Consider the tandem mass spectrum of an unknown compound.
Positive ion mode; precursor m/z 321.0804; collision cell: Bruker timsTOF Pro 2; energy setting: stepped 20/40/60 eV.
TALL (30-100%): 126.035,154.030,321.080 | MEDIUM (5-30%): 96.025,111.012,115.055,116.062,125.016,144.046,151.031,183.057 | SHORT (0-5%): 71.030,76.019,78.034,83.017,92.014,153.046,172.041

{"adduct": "[M+H]+", "formula": "C16H14ClFN2O2", "smiles": "COc1cnc(C(=O)N2CC(c3ccc(Cl)cc3)C2)c(F)c1"}
